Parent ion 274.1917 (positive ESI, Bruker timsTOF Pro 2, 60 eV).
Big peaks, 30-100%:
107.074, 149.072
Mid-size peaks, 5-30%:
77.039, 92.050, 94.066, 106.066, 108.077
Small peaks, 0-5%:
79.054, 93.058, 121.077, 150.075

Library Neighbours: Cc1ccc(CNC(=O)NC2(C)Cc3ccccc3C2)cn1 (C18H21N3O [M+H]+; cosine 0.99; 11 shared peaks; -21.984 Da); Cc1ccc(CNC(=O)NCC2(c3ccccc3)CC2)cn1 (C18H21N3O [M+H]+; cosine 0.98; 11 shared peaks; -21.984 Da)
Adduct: [M+H]+
Formula: C16H23N3O
Smiles: Cc1ccc(CNC(=O)NCC2CCCC3CC23)cn1
Name: 3-({bicyclo[4.1.0]heptan-2-yl}methyl)-1-[(6-methylpyridin-3-yl)methyl]urea
